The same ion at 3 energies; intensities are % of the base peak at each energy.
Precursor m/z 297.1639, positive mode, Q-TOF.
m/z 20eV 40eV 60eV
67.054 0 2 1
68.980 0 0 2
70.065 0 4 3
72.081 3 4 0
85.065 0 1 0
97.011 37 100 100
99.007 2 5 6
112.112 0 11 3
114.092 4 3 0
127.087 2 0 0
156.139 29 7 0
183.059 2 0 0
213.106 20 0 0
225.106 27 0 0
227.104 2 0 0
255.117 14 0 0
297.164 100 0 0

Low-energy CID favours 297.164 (C15H25N2O2S+), whereas high-energy CID favours 97.011 (C5H5S+).
Adduct: [M+H]+
Fragments: 255.117 C12H19N2O2S+, 225.106 C11H17N2OS+, 213.106 C10H17N2OS+, 156.139 C9H18NO+, 112.112 C7H14N+, 97.011 C5H5S+
Formula: C15H24N2O2S
Smiles: CC(C)N(CC(=O)NCc1cccs1)C1CCOCC1
Name: 2-[(oxan-4-yl)(propan-2-yl)amino]-N-[(thiophen-2-yl)methyl]acetamide
